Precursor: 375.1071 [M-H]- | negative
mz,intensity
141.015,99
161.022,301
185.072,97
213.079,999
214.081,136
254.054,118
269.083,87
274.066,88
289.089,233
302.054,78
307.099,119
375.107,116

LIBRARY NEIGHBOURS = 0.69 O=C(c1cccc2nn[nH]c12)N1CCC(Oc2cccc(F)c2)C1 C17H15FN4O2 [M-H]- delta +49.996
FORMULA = C18H15F3N4O2
PRECURSOR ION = C18H14F3N4O2-
FRAGMENTS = 307.099 C17H12FN4O-, 289.089 C17H10FN4-, 269.083 C17H9N4-, 213.079 C11H9N4O-, 161.022 C7H4F3O-, 141.015 C7H3F2O-
GROUPS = amide, benzene ring, aryl fluoride
SMILES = c1(-c2ccccc2NC(=O)c2ccc(OC(F)F)c(F)c2)nc(CC)n[nH]1
INSTRUMENT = Bruker timsTOF Pro 2
COLLISION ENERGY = 40 eV
CCS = 185.3
